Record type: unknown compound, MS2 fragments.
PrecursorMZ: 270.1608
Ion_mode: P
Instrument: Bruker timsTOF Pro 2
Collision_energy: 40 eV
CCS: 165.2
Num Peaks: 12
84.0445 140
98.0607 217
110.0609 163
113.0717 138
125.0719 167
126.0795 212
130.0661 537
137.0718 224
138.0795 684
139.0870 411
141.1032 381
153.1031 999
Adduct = [M+H]+
Formula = C16H19N3O
Smiles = C#Cc1cccc(NCc2c(CC)nn(C)c2OC)c1
